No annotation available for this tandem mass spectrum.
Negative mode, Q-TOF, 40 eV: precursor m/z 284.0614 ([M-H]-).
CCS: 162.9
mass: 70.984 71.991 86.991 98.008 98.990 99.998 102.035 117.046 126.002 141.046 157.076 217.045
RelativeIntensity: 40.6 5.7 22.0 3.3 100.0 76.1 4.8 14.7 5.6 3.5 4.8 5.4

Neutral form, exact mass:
285.0684
PRECURSOR_FORMULA:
C13H10N5OS-
What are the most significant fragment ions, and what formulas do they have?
217.045 C11H9N2OS-, 157.076 C10H9N2-, 141.046 C9H5N2-, 117.046 C7H5N2-, 102.035 C7H4N-, 99.998 C2H2N3S-, 98.990 C4H3OS-, 86.991 C3H3OS-
Looking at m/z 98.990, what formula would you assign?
C4H3OS-
Precursor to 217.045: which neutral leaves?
C2HN3
Neutral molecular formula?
C13H11N5OS
What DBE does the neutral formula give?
11
Functional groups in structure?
lactam, nitrile, thioether, benzene ring
Output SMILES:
N#Cc1ccc(N2CCC(Sc3cnn[nH]3)C2=O)cc1
